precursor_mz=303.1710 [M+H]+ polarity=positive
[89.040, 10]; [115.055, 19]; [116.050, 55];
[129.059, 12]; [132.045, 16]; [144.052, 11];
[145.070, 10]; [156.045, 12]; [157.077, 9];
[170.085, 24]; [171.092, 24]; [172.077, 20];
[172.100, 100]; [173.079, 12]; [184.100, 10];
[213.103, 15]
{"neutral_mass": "302.1630", "formula": "C17H22N2O3", "fragments": "213.103 C13H13N2O+; 172.100 C11H12N2+; 172.077 C11H10NO+; 171.092 C11H11N2+; 170.085 C11H10N2+", "smiles": "COCC1CN(c2nc3ccc(OC)cc3cc2C)CCO1", "instrument": "Bruker timsTOF Pro 2", "collision_energy": "60 eV", "ccs": "167.9"}
